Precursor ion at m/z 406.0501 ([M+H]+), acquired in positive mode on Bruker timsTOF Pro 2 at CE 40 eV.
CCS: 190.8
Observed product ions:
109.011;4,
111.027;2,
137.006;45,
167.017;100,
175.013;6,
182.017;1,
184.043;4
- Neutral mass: 405.0413
- What's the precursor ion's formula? C17H16ClF3NO3S+
- Dominant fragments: 184.043 C8H10NO2S+; 175.013 C8H6ClF2+; 137.006 C7H5OS+
- Annotation, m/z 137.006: C7H5OS+
- Identify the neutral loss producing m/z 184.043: C9H6ClF3O
- What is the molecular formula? C17H15ClF3NO3S
- RDB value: 9
- What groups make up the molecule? amide, alcohol, benzene ring, thiophene, trifluoromethyl, aryl chloride
- Deduced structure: O=C(NC(CO)c1ccc(Cl)cc1C(F)(F)F)c1cc2c(s1)CCOC2
- Name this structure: N-{1-[4-chloro-2-(trifluoromethyl)phenyl]-2-hydroxyethyl}-4H,6H,7H-thieno[3,2-c]pyran-2-carboxamide
